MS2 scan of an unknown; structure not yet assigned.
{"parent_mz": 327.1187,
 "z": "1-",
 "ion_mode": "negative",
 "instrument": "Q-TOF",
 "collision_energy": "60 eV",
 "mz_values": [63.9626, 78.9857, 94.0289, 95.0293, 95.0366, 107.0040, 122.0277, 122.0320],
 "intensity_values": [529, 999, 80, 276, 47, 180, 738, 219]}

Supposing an [M-H]- ion, M works out to 327.1187 + 1.0073 = 328.1260 Da.
58 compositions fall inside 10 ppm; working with C15H21FN2O3S (+0.9 ppm; RDBE 6).
Fragment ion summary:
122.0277 C3H8NO2S-, loss of C12H12FNO
95.0366 C5H5NO-, loss of C10H15FNO2S
94.0289 C5H4NO-, loss of C10H16FNO2S
78.9857 CH3O2S-, loss of C14H17FN2O
63.9626 O2S-, loss of C15H20FN2O
Assign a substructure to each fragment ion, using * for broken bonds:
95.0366 *CC(=O)NC1CC1*
94.0289 *CC(=O)NC1CC1*
78.9857 *CS(*)(=O)=O
The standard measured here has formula C15H21FN2O3S and structure CCN(CC)S(=O)(=O)CC(=O)NC1CC1c1ccccc1F.
